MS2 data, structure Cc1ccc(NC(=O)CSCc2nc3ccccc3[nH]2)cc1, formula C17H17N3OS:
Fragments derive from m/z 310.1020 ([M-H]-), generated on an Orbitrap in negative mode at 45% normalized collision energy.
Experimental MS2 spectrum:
41.9980 27 CNO-
176.0168 17 C9H6NOS-
177.0356 13
178.0435 28
204.0227 100
259.1101 13
277.0663 17 C16H11N3S-
291.0826 13
292.0902 77 C17H14N3S-
310.1007 93 C17H16N3OS-
